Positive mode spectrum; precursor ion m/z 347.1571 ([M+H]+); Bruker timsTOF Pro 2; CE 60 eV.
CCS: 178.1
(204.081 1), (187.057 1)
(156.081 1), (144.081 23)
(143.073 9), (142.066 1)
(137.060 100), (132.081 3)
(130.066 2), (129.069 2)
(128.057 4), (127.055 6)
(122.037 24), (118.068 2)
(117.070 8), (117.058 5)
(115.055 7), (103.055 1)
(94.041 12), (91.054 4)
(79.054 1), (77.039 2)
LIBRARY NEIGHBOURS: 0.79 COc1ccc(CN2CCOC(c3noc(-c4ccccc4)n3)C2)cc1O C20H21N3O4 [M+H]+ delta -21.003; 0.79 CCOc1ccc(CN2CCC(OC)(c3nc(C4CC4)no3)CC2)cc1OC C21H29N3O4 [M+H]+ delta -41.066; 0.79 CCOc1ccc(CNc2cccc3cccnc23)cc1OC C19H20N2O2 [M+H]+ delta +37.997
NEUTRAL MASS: 346.1493
CANDIDATE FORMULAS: C19H20F2N2O2 (+1.6 ppm), C11H27N2O8P (-2.0 ppm), C24H23Cl (+2.9 ppm), C12H26O11 (+6.7 ppm), C18H22N2O5 (-8.8 ppm); 66 CHNOPSFCl formulas within 10 ppm
FORMULA: C19H20F2N2O2
SMILES: c12ccccc1[nH]cc2CCNCc1ccc(OC(F)F)c(OC)c1
